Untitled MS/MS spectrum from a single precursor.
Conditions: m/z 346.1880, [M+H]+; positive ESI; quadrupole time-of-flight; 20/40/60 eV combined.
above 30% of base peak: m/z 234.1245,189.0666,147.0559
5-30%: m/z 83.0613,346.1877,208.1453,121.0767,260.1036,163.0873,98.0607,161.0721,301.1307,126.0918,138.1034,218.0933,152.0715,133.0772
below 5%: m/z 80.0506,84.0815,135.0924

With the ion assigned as [M+H]+, the free molecule has mass 346.1880 - 1.0073 = 345.1807.
A 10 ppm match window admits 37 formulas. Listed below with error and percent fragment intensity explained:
C17H23N5O3 +1.8 ppm, 99%
C12H24ClN9O +4.3 ppm, 86%
C11H24N9O2P +4.8 ppm, 81%
C12H21F2N9O -8.7 ppm, 73%
C15H22F3N5O +8.9 ppm, 74%
Fragments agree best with C17H23N5O3, which has 9 rings plus double bonds and a +1.8 ppm error.
Going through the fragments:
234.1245 C12H16N3O2+, loss of C5H8N2O
208.1453 C11H18N3O+, loss of C6H6N2O2
189.0666 C10H9N2O2+, loss of C7H15N3O
147.0559 C8H7N2O+, loss of C9H17N3O2
83.0613 C4H7N2+, loss of C13H17N3O3
Bond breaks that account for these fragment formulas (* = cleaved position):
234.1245 *C(=O)C1CCC(=O)N(CC)C1c1ccnn1C
208.1453 *C1CCC(=O)N(CC)C1c1ccnn1C
83.0613 *c1ccnn1C
Confirmed: CCN1C(=O)CCC(C(=O)Nc2c(C)noc2C)C1c1ccnn1C (C17H23N5O3).
